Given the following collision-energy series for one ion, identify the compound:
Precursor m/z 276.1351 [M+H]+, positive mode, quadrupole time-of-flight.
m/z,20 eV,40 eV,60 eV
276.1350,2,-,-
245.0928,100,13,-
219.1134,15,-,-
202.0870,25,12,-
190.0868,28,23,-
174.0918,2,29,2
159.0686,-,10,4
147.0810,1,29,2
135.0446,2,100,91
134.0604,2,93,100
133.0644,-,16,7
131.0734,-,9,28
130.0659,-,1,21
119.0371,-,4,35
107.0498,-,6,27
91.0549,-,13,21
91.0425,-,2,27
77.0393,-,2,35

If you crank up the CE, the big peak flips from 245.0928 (C13H13N2O3+) to 134.0604 (C8H8NO+).
FORMULA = C14H17N3O3
NAME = 1-{2-[2-(4-methoxyphenyl)-1,3-oxazol-4-yl]ethyl}-3-methylurea
SMILES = C(Cc1coc(-c2ccc(OC)cc2)n1)NC(=O)NC
